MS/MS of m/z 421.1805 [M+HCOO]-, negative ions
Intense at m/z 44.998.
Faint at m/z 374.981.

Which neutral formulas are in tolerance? C20H28N2O3S (+0.6 ppm), C20H25F5O (-0.7 ppm), C10H26F2N8O3S (+1.7 ppm), C13H25FN8O2S (+4.7 ppm); 43 CHNOPSFCl formulas within 5 ppm. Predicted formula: C20H28N2O3S. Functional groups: amide, morpholine, thiophene. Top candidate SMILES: O=C(NC1CCCCC1)C1CCc2sc(C(=O)N3CCOCC3)cc2C1. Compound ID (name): N-CYCLOHEXYL-2-(MORPHOLINE-4-CARBONYL)-4,5,6,7-TETRAHYDRO-1-BENZOTHIOPHENE-5-CARBOXAMIDE. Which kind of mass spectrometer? Orbitrap ID-X. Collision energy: 20% (normalized).
